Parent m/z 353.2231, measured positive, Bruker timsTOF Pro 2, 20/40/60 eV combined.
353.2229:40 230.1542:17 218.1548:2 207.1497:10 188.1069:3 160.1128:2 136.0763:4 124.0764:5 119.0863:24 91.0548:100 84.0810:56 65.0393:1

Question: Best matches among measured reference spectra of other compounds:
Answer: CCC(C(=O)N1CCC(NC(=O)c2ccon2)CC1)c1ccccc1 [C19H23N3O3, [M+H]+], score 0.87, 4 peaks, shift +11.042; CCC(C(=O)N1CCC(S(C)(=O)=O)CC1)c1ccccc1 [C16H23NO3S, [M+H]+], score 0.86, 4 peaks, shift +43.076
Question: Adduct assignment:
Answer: [M+H]+
Question: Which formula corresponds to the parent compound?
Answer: C22H28N2O2
Question: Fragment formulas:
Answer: 119.0863 C9H11+, 91.0548 C7H7+, 84.0810 C5H10N+
Question: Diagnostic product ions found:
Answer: 91.0548 = benzyl/tropylium; 84.0810 = tetrahydropyridinium (piperidine type)
Question: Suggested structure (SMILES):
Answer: O=C(C(CC)c1ccccc1)N1CCC(Nc2cccc(OC)c2)CC1
